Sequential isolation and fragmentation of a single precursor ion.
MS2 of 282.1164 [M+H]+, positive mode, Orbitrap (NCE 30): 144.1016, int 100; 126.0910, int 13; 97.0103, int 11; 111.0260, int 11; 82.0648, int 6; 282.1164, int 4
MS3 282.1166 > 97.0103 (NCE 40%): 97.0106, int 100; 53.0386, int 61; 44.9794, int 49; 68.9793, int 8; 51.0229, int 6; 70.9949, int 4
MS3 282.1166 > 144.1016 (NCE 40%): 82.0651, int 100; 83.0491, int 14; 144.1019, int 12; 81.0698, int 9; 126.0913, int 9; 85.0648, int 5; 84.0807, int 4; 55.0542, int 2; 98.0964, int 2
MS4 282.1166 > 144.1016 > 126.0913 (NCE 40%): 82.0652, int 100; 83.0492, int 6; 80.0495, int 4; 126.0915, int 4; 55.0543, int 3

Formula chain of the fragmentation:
C14H20NO3S+ -(C9H15NO3)-> C5H5S+
C14H20NO3S+ -(C7H6OS)-> C7H14NO2+ -(H2O)-> C7H12NO+
Suggest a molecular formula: C14H19NO3S. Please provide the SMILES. O=C(O)CC1CCN(C(=O)CCc2ccsc2)CC1.
